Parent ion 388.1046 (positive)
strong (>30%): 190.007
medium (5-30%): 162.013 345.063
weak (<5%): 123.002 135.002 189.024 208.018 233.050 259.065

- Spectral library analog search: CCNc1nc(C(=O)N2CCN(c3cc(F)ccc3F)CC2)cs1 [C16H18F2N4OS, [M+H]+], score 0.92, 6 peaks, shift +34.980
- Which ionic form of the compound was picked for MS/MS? [M+H]+
- Formula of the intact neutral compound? C18H15F2N5OS
- Major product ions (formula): 345.063 C16H11F2N4OS+, 233.050 C10H9N4OS+, 190.007 C8H4N3OS+
- What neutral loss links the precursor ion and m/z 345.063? C2H5N
- Proposed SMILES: O=C(c1csc(-c2cnccn2)n1)N1CCN(c2cc(F)ccc2F)CC1
- Compound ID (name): 2-{4-[4-(2,5-difluorophenyl)piperazine-1-carbonyl]-1,3-thiazol-2-yl}pyrazine
- Instrument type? Bruker timsTOF Pro 2
- Which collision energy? 40 eV
- Collision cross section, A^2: 191.4
